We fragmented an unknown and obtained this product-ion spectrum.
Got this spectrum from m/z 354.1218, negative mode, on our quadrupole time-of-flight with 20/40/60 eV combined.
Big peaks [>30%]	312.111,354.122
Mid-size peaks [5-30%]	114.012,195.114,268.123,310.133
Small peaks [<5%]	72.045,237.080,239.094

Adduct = [M-H]-
Formula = C16H22ClN3O4
Smiles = CC(=O)N(CC(=O)O)C1CCCN(C(=O)c2cc(Cl)cn2C)CC1
